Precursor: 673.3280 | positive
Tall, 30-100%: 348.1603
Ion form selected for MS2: [2M+Na]+. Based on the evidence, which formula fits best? C17H24FNO4. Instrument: Bruker timsTOF Pro 2. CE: stepped 20/40/60 eV. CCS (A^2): 248.8.
